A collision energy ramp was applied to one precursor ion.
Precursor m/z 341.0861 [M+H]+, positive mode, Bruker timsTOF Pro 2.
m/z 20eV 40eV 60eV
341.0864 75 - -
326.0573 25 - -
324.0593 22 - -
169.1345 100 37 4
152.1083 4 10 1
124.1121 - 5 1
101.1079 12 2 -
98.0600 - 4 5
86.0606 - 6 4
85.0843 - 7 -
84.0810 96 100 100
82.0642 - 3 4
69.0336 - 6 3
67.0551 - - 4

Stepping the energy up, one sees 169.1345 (C9H17N2O+) lose its lead to 84.0810 (C5H10N+).
1. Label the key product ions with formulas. 324.0593 C15H19BrNO2+, 169.1345 C9H17N2O+, 101.1079 C5H13N2+, 84.0810 C5H10N+
2. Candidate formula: C15H21BrN2O2
3. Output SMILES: NC1CCCN(C(=O)CCCOc2ccccc2Br)C1
4. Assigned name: 1-(3-aminopiperidin-1-yl)-4-(2-bromophenoxy)butan-1-one
